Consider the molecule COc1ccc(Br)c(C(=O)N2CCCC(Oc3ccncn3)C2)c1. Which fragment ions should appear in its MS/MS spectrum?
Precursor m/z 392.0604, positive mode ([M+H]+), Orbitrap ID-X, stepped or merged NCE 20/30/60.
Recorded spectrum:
78.047 | 6
124.052 | 18
135.045 | 2
169.937 | 4
182.956 | 3
202.972 | 3
212.955 | 100
296.028 | 96
